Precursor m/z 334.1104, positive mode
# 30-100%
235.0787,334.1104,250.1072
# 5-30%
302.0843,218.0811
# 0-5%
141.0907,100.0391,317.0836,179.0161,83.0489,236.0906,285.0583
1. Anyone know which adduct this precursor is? [M+H]+
2. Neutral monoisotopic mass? 333.1035
3. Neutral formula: C17H19NO4S
4. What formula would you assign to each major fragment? 302.0843 C16H16NO3S+; 250.1072 C13H16NO4+; 235.0787 C13H15O2S+; 218.0811 C12H12NO3+; 141.0907 C8H13O2+; 100.0391 C4H6NO2+
5. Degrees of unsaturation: 9
6. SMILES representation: COC(=O)C1=C(N)OC2=C(C(=O)CC(C)(C)C2)C1c1cccs1
7. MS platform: Orbitrap ID-X
8. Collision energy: NCE 20
